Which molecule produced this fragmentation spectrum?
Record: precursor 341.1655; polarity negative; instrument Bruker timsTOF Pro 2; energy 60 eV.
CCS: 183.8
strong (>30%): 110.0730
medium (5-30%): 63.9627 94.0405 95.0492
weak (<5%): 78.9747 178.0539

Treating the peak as [M-H]- leaves a neutral of 341.1655 + 1.0073 = 342.1728 Da.
Formula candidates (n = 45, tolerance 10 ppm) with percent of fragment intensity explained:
C15H26N4O3S +0.6 ppm, 100%
C15H24ClFN6 -2.1 ppm, 89%
C9H27N8O2PS +3.6 ppm, 95%
C13H31N2O4PS -4.2 ppm, 97%
C21H27O2P -6.1 ppm, 89%
C15H26N4O3S accounts for the largest share of fragment intensity and is selected (+0.6 ppm, RDBE 5).
Product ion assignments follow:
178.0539 C6H12NO3S-, loss of C9H13N3
110.0730 C5H8N3-, loss of C10H17NO3S
94.0405 C4H4N3-, loss of C11H21NO3S
78.9747 HNO2S-, loss of C15H24N3O
63.9627 O2S-, loss of C15H25N4O
Putative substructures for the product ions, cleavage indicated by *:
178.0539 *NS(=O)(=O)CC1CCCCO1
110.0730 *c1nc(C(C)C)nn1*
78.9747 *NS(*)(=O)=O
So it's CC(C)c1nc2n(n1)CCCC2NS(=O)(=O)CC1CCCCO1, which fits C15H26N4O3S.
